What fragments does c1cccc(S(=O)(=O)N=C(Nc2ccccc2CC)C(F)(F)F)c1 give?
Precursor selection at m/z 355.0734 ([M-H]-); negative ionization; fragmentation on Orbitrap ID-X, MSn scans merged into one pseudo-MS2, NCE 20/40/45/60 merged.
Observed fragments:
+, <5%:
141.0008 [C6H5O2S-], 130.0532, 63.9621 [O2S-]
++, 5-30%:
196.1123, 181.0068 [C7H5N2O2S-], 145.0764 [C9H9N2-]
+++, >30%:
355.0717 [C16H14F3N2O2S-], 68.9950 [CF3-]
